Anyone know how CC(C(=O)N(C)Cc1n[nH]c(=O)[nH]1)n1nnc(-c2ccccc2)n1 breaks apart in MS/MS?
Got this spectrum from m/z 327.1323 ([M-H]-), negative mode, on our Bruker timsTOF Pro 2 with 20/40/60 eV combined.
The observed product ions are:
89.0401(6%)
96.0206(4%)
97.0287(9%)
117.0455(43%)
120.0451(5%)
125.0466(4%)
127.0623(45%)
134.0610(2%)
145.0518(100%)
178.0735(2%)
181.0733(6%)
202.0989(20%)
256.1205(4%)
271.1210(3%)
299.1272(22%)
327.1331(26%)
Ion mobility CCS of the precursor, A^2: 185.3
